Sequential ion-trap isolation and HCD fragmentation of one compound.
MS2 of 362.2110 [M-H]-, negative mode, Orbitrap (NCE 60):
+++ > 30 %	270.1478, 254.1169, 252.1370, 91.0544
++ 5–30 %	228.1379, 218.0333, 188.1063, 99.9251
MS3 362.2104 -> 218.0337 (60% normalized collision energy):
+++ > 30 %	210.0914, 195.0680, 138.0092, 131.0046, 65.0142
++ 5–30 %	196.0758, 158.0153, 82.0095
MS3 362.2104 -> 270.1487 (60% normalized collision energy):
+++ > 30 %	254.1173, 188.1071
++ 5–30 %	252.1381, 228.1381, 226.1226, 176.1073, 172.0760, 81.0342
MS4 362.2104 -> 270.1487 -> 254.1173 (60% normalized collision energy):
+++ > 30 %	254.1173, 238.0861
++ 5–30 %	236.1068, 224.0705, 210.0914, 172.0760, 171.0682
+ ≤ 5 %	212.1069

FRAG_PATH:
C24H28NO2- -(C7H8)-> C17H20NO2- -(CH4)-> C16H16NO2-
formula	C24H29NO2
smiles	O=C1CC(C)(C)CC2=C1C(Cc1ccccc1)C1=C(CC(C)(C)CC1=O)N2
